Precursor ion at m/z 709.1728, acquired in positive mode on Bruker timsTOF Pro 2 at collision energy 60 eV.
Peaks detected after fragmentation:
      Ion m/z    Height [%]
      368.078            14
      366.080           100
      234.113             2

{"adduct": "[2M+Na]+", "neutral_mass": "343.0912", "formula": "C15H21NO4S2", "groups": "amide; sulfone; thioether; benzene ring", "smiles": "CSC(C)C(=O)Nc1ccc(S(=O)(=O)CC2CCCO2)cc1"}
